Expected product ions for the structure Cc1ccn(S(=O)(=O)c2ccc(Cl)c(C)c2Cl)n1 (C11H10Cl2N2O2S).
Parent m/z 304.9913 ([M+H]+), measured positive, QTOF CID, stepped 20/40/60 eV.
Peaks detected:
72.9839	5
89.0385	33	C7H5+
98.9997	14
110.9999	10	C6H4Cl+
123.0000	54	C7H4Cl+
132.9609	10
146.9768	4	C6H5Cl2+
158.9769	100	C7H5Cl2+
174.9717	22
186.9832	8
222.9389	70	C7H5Cl2O2S+
304.9917	17	C11H11Cl2N2O2S+
